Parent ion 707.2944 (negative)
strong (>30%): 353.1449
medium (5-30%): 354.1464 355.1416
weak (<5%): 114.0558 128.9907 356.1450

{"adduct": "[2M-H]-", "formula": "C18H24ClFN2O2", "fragments": "114.0558 C5H8NO2-", "smiles": "CC(C)N1CCC(NC(C(=O)O)C2CC2)C1c1ccc(Cl)c(F)c1", "instrument": "Bruker timsTOF Pro 2", "collision_energy": "20/40/60 eV combined", "ccs": "262.1"}
